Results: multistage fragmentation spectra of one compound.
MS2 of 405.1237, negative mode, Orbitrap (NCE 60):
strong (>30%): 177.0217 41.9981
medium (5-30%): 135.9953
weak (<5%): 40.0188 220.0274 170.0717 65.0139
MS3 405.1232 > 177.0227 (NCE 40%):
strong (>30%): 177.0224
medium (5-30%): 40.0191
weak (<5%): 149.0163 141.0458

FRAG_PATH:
C21H18ClN6O- -(C12H12N4O)-> C9H6ClN2-
Q: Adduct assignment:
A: [M-H]-
Q: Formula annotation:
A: C21H19ClN6O
Q: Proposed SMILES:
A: O=C(c1cc(-c2ccc(Cl)cc2)n[nH]1)N1CCCC(c2nnc3ccccn23)C1
